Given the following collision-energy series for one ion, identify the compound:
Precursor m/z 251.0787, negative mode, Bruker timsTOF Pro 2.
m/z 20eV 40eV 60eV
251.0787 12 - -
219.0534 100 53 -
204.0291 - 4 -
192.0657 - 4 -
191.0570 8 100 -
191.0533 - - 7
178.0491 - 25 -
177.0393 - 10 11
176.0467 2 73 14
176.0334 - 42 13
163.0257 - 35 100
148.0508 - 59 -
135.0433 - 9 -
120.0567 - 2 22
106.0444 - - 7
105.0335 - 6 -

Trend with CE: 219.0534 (C9H7N4O3-) dominant early, 163.0257 (C6H3N4O2-) dominant late.
Adduct:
[M-H]-
Fragment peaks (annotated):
219.0534 C9H7N4O3-, 191.0570 C8H7N4O2-, 177.0393 C7H5N4O2-, 176.0467 C8H6N3O2-, 163.0257 C6H3N4O2-
What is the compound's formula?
C10H12N4O4
Structural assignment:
COC(=O)CCc1nc2c([nH]1)c(=O)[nH]c(=O)n2C
Common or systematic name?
methyl 3-(3-methyl-2,6-dioxo-2,3,6,7-tetrahydro-1H-purin-8-yl)propanoate
